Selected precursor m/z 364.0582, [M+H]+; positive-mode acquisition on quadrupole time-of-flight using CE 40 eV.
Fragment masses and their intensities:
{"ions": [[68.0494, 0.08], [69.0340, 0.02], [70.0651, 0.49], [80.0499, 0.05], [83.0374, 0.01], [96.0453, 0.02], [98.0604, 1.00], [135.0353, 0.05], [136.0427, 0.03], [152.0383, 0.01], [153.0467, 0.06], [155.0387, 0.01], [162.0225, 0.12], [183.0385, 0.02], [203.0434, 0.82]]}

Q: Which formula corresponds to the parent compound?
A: C13H12F3N3O4S
Q: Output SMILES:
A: CN1CCC(c2nc(-c3cc(OC(F)F)ccc3F)no2)S1(=O)=O
